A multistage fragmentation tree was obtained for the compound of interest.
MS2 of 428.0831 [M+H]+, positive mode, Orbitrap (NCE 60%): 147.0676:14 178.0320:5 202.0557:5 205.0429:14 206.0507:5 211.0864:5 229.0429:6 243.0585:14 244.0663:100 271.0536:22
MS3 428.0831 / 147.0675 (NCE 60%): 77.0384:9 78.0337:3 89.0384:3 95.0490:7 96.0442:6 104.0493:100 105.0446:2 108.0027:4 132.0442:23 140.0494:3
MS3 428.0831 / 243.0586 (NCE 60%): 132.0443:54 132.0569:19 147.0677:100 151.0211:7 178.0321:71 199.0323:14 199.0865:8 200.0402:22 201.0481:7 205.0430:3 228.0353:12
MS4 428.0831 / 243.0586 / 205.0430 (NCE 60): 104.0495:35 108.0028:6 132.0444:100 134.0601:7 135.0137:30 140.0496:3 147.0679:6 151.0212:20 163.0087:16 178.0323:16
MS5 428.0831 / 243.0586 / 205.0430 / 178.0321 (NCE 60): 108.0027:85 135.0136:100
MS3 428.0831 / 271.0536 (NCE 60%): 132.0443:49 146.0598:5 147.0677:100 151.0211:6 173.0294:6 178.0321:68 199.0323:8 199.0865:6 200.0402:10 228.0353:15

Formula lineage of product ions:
C21H19ClN3O3S+, minus C8H8ClNO2 gives C13H11N2OS+, minus C3H2 gives C10H9N2OS+, minus CHN gives C9H8NOS+
C21H19ClN3O3S+, minus C7H8ClNO gives C14H11N2O2S+
Question: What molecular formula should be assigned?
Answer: C21H18ClN3O3S
Question: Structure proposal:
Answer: COc1ccc(-c2cn3c(CC(=O)Nc4ccc(OC)c(Cl)c4)csc3n2)cc1
